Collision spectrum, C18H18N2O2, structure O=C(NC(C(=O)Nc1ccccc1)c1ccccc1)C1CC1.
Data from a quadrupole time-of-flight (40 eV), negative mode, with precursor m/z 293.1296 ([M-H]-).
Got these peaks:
92.0517 51
104.0494 70
132.0470 36
174.0922 999
Collision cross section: 186.2
